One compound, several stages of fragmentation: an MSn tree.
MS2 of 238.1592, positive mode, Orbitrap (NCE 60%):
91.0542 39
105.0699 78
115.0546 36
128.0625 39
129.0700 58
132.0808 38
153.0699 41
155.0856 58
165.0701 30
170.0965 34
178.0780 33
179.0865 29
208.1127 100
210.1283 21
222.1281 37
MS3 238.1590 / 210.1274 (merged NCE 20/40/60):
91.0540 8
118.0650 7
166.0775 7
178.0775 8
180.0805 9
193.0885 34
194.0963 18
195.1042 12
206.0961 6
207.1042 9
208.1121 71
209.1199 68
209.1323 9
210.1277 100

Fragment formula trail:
C17H20N+, minus C2H4 gives C15H16N+
- which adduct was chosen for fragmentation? [M+H-H2O]+
- Neutral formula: C17H21NO
- Structure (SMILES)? Cc1cccc(C#CC2(O)CCCC3NCCC32)c1
- Identified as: UNII-3I7Q54OZV9
